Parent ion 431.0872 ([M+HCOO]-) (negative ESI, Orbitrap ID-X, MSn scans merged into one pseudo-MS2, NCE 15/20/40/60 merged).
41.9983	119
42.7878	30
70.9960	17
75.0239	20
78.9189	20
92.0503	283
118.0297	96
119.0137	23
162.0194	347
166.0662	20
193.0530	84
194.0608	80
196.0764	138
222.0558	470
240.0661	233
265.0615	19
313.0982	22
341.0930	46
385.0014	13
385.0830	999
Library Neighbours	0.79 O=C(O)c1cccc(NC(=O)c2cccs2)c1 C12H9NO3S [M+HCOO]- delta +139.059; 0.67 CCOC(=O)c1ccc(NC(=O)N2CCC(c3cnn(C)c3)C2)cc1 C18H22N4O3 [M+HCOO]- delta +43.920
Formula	C22H14N2O5
Name	3-{[(1,3-dioxo-2-phenyl-2,3-dihydro-1H-isoindol-5-yl)carbonyl]amino}benzoic acid
Smiles	O=C(O)c1cccc(NC(=O)c2ccc3c(c2)C(=O)N(c2ccccc2)C3=O)c1
